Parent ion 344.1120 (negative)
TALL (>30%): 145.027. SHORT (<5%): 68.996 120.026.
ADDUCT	[M-H]-
CANDIDATE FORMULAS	C16H18F3NO4 (+1.4 ppm), C14H23N3O3S2 (+3.5 ppm), C14H16ClN9 (-7.1 ppm), C22H16FNO2 (+8.0 ppm), C19H15N5O2 (-9.6 ppm); 68 CHNOPSFCl formulas within 10 ppm
FORMULA	C16H18F3NO4
NAME	2-(oxan-4-yl)-3-{[2-(trifluoromethyl)phenyl]formamido}propanoic acid
SMILES	O=C(NCC(C(=O)O)C1CCOCC1)c1ccccc1C(F)(F)F
INSTRUMENT	Bruker timsTOF Pro 2
COLLISION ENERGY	60 eV
CCS	178.2
